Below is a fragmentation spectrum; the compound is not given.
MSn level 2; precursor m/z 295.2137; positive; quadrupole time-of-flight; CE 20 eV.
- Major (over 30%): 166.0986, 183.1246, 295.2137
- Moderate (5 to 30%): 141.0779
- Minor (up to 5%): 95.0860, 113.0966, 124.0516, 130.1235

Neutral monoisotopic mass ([M+H]+): 295.2137 - 1.0073 = 294.2064 Da
Mass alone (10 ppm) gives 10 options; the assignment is C15H26N4O2, error +2.9 ppm, RDBE 5.
Fragment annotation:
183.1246 C8H15N4O+, loss of C7H12O
166.0986 C8H12N3O+, loss of C7H15NO
141.0779 C5H9N4O+, loss of C10H18O
124.0516 C5H6N3O+, loss of C10H21NO
113.0966 C7H13O+, loss of C8H14N4O
The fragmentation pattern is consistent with CCC1(NC(=O)Nc2cn(C)nc2C(C)C)CCOCC1, formula C15H26N4O2.
